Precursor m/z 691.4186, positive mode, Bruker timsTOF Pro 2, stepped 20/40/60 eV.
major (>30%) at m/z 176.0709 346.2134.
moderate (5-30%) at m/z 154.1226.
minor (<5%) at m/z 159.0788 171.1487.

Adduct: [2M+H]+
Formula: C19H27N3O3
Fragments: 346.2134 C19H28N3O3+, 176.0709 C10H10NO2+, 171.1487 C9H19N2O+, 154.1226 C9H16NO+
Rdbe: 8
Smiles: CC(NC(=O)CC1(CN)CCCCC1)c1ccc2c(c1)NC(=O)CO2
